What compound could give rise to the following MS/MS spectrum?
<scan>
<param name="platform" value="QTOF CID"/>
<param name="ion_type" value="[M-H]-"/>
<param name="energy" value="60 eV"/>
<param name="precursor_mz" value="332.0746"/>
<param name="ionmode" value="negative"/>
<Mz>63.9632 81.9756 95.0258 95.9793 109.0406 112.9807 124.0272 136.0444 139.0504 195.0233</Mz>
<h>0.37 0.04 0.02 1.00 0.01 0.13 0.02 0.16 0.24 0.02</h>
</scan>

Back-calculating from [M-H]-, 332.0746 + 1.0073 yields a neutral mass of 333.0819 Da.
For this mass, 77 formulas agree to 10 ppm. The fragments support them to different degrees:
C10H13F2N7O2S -0.2 ppm, 100%
C12H19N3O4S2 +0.5 ppm, 100%
C11H17FN5O2PS -1.8 ppm, 100%
C10H21FNO6PS +2.3 ppm, 99%
C9H17F2N3O6S +3.8 ppm, 99%
Rather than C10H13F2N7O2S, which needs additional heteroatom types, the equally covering C12H19N3O4S2 is selected (+0.5 ppm, RDBE 5).
So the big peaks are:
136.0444 C4H10NO2S-, loss of C8H8N2O2S
95.9793 C3N2S-, loss of C9H18NO4S
81.9756 C3NS-, loss of C9H18N2O4S
63.9632 O2S-, loss of C12H18N3O2S
Substructures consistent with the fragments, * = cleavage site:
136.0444 *S(=O)(=O)NC(C)(C)C
95.9793 *Nc1ncc(*)s1
81.9756 *c1cnc(*)s1
Answer: C12H19N3O4S2, COC1CC1C(=O)Nc1ncc(S(=O)(=O)NC(C)(C)C)s1
